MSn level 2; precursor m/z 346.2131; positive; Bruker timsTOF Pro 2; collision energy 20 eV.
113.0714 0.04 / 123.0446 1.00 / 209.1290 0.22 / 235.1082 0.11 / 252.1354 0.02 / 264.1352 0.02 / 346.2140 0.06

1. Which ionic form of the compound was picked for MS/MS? [M+H]+
2. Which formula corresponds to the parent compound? C19H27N3O3
3. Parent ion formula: C19H28N3O3+
4. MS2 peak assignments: 235.1082 C12H15N2O3+, 209.1290 C11H17N2O2+, 123.0446 C7H7O2+, 113.0714 C5H9N2O+
5. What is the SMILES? Cc1cc(C(=O)N2CCN(C(=O)NC3CC3C3CCC3)CC2)c(C)o1
6. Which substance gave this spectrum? rac-N-[(1R,2S)-2-cyclobutylcyclopropyl]-4-(2,5-dimethylfuran-3-carbonyl)piperazine-1-carboxamide
